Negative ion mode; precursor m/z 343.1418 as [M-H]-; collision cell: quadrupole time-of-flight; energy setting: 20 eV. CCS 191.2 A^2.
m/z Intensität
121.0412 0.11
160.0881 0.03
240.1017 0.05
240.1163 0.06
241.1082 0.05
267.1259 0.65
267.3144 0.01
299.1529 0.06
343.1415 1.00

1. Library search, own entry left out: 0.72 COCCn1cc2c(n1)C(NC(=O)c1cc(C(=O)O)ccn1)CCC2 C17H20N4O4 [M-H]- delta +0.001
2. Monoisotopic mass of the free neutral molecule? 344.1485
3. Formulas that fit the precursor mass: C17H20N4O4 (+1.8 ppm), C13H24F3N2O3P (+4.1 ppm), C17H23ClF2N2O (+6.9 ppm), C22H20N2O2 (-9.9 ppm); 61 CHNOPSFCl formulas within 10 ppm
4. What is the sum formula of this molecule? C17H20N4O4
5. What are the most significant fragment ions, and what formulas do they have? 299.1529 C16H19N4O2-, 267.1259 C15H15N4O-, 241.1082 C13H13N4O-, 240.1163 C14H14N3O-, 160.0881 C9H10N3-, 121.0412 C6H5N2O-
6. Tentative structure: COCCn1cc2c(n1)C(NC(=O)c1cncc(C(=O)O)c1)CCC2
